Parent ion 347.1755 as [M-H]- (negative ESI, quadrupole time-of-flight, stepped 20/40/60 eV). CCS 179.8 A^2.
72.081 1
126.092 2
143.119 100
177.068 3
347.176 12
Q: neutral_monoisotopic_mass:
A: 348.1831
Q: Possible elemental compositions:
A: C14H28N4O4S (-1.0 ppm), C16H29ClN2O4 (+3.4 ppm), C16H29ClF4O (-4.4 ppm), C16H26F2N2O4 (-9.4 ppm); 38 CHNOPSFCl formulas within 10 ppm
Q: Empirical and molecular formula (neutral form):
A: C14H28N4O4S
Q: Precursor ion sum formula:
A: C14H27N4O4S-
Q: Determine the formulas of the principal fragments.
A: 177.068 C9H9N2O2-, 143.119 C7H15N2O-
Q: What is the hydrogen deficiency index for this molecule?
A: 3
Q: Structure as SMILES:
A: CCC(C)NC(=O)C(C)NC(=O)NC1CCN(S(C)(=O)=O)CC1
